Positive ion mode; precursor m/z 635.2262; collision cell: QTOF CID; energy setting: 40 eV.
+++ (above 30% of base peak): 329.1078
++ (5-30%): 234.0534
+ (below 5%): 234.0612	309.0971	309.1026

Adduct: [2M+Na]+
Formula: C16H16F2N2O2
Precursor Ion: C32H32F4N4NaO4+
